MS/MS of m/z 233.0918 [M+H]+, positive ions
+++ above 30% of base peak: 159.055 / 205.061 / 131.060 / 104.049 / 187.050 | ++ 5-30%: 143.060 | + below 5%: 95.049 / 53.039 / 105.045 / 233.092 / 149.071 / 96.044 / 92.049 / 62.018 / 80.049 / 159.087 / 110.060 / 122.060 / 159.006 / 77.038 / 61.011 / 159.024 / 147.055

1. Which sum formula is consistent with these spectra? C12H12N2O3
2. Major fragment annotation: 205.061 C10H9N2O3+; 159.055 C9H7N2O+; 131.060 C8H7N2+
3. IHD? 8
4. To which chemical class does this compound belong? Organoheterocyclic compounds > Diazanaphthalenes > Naphthyridines
5. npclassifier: Alkaloids / Nicotinic acid alkaloids / Pyridine alkaloids
6. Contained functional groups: carboxylic acid; pyridine
7. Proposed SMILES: CCn1cc(C(=O)O)c(=O)c2ccc(C)nc21
8. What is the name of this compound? nalidixic acid
9. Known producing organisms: Phaseolus vulgaris
10. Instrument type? Orbitrap ID-X
11. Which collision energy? NCE 60%
